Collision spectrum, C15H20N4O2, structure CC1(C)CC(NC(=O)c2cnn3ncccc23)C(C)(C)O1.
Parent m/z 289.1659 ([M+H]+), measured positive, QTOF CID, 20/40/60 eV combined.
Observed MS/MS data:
109.1013 : 8 C8H13+; 118.0406 : 2 C6H4N3+; 145.0512 : 3 C7H5N4+; 146.0352 : 100 C7H4N3O+; 163.0619 : 6 C7H7N4O+; 215.0938 : 10 C11H11N4O+; 233.1035 : 3 C11H13N4O2+; 271.1560 : 14 C15H19N4O+; 289.1665 : 50 C15H21N4O2+
Ion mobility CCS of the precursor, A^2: 169.2
